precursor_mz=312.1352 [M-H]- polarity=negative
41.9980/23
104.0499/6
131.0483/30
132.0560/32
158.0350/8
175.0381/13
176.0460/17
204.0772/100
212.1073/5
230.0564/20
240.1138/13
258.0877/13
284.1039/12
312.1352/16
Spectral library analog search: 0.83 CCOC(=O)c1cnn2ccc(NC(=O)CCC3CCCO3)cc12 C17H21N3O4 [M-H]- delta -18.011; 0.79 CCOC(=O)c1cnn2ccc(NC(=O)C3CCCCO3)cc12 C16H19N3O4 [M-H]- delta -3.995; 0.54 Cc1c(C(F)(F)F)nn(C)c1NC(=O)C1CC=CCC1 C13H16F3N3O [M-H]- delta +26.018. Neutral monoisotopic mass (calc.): 313.1426. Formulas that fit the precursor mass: C17H19N3O3 (-0.5 ppm), C10H19N9OS (-2.7 ppm), C10H25ClN5O2P (-3.1 ppm), C12H22F3N3OS (-3.5 ppm), C12H19F4N3O2 (+3.6 ppm); 17 CHNOPSFCl formulas within 5 ppm. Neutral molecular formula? C17H19N3O3. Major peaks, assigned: 230.0564 C11H8N3O3-, 204.0772 C10H10N3O2-, 132.0560 C7H6N3-, 131.0483 C7H5N3-, 41.9980 CNO-. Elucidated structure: C1C=CCC(C(=O)Nc2ccn3ncc(C(=O)OCC)c3c2)C1. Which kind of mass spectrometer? Orbitrap ID-X. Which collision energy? NCE 45.
